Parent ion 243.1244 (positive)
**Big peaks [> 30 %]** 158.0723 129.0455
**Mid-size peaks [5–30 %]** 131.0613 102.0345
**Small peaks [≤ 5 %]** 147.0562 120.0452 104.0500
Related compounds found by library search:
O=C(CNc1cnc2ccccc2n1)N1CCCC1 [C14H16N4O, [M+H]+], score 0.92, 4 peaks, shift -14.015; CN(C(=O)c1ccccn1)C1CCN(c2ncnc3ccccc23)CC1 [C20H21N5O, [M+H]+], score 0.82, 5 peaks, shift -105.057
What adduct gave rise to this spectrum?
[M+H]+
Anyone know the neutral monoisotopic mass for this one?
242.1168
Identify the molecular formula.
C13H14N4O
Key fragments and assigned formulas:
158.0723 C9H8N3+, 131.0613 C8H7N2+, 129.0455 C8H5N2+
Which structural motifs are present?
amide; benzene ring
Output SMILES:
O=C(CNc1cnc2ccccc2n1)NC1CC1
Which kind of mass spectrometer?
Bruker timsTOF Pro 2
CE:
40 eV
CCS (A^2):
155.5
